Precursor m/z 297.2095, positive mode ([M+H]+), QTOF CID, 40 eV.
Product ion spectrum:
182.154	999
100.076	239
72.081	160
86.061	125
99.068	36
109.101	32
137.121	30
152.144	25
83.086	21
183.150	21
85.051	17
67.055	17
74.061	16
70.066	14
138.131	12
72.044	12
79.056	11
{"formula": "C15H25FN4O", "smiles": "C(F)Cn1ncnc1CN1CCOC(C2CCCCC2)C1"}
